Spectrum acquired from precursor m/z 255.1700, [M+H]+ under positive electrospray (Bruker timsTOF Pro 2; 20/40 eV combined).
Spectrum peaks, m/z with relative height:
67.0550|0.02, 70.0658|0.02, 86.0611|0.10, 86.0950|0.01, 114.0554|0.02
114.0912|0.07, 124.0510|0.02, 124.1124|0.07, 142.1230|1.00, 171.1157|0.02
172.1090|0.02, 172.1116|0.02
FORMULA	C13H22N2O3
NAME	N-(1-{6-methyl-5-oxa-8-azaspiro[3.5]nonan-8-yl}-1-oxopropan-2-yl)acetamide
SMILES	CC(=O)NC(C)C(=O)N1CC(C)OC2(CCC2)C1
